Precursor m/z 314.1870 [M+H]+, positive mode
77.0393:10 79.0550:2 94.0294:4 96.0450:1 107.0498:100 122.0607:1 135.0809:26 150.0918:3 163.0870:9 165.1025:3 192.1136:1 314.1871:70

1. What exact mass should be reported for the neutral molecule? 313.1790
2. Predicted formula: C18H23N3O2
3. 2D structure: CCOc1ccc(CNC(=O)c2cnc(C(C)C)nc2C)cc1
4. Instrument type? Bruker timsTOF Pro 2
5. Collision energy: 20/40/60 eV combined
6. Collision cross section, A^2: 187.2
